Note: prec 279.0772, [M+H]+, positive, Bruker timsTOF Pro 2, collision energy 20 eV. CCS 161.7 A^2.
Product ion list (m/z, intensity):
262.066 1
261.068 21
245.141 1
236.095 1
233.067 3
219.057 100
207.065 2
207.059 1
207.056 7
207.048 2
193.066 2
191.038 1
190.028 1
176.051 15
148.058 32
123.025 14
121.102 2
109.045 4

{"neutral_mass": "278.0703", "precursor_ion": "C13H12FN2O4+", "fragments": "261.068 C13H10FN2O3+; 219.057 C11H8FN2O2+; 148.058 C9H7FN+; 109.045 C7H6F+", "neutral_losses": "H2O (water) to 261.068, C2H4O2 (acetic acid) to 219.057", "diagnostic_ions": "109.045 = fluorobenzyl", "formula": "C13H11FN2O4", "rdbe": "9", "groups": "carboxylic acid; amide; benzene ring; aryl fluoride", "smiles": "C(=O)(O)CCNC(=O)c1cc(-c2ccc(F)cc2)on1", "name": "3-{[5-(4-fluorophenyl)-1,2-oxazol-3-yl]formamido}propanoic acid"}
